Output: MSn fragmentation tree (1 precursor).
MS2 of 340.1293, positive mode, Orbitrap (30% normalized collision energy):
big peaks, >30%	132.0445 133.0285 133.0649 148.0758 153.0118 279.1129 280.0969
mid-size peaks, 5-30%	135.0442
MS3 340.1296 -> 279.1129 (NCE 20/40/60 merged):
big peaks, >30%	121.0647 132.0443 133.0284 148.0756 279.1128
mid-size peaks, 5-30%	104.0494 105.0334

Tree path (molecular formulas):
C18H18N3O4+ -(CH3NO2)-> C17H15N2O2+
ADDUCT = [M+H]+
FORMULA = C18H17N3O4
SMILES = COc1ccc(C(CC2OC(=O)c3ccccc32)=NNC(N)=O)cc1
NAME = )(E)-)1-(4-methoxyphenyl)-2-(3-oxo-1H-2-benzofuran-1-yl)ethylidene(amino(urea
